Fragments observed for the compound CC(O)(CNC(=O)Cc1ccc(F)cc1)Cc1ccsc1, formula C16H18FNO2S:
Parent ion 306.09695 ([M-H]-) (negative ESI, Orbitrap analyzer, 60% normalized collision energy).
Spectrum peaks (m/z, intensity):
41.99799   43 "CNO-"
70.02923   100 "C3H4NO-"
98.02412   89 "C4H4NO2-"
109.04523   78 "C7H6F-"
135.02446   27
206.05974   28
